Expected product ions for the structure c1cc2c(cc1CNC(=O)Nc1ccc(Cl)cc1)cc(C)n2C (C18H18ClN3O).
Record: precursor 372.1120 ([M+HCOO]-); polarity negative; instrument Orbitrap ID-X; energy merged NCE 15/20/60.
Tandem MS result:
LARGE (over 30%): 44.9976 126.0109 326.1064
